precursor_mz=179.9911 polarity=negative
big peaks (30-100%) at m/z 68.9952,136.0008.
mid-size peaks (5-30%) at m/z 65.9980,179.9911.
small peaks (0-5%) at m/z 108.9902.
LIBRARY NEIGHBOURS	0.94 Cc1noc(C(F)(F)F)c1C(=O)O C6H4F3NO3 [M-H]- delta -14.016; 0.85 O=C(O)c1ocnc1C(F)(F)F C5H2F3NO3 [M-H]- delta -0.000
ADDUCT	[M-H]-
FORMULA	C5H2F3NO3
SMILES	O=C(O)c1coc(C(F)(F)F)n1
INSTRUMENT	Orbitrap ID-X
COLLISION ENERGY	NCE 15/20/60 merged
